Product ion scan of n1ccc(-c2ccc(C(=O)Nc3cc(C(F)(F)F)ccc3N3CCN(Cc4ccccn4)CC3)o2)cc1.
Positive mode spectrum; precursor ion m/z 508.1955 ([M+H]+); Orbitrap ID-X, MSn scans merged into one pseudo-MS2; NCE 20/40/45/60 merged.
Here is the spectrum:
63.0226(0.233) 65.0383(0.143) 89.0382(0.272) 110.0597(0.187) 116.0492(0.567) 135.0914(0.509) 172.0393(1.000) 508.1947(0.143)
